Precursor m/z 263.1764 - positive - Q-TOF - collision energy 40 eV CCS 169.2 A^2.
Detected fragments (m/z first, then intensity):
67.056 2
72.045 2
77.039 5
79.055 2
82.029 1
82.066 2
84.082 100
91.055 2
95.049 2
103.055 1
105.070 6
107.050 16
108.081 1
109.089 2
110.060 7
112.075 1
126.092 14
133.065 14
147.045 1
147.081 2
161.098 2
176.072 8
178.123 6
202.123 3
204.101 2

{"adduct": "[M+H]+", "formula": "C15H22N2O2", "smiles": "CC(N)CC(=O)N1CCC(Oc2ccccc2)CC1", "name": "3-amino-1-(4-phenoxypiperidin-1-yl)butan-1-one"}
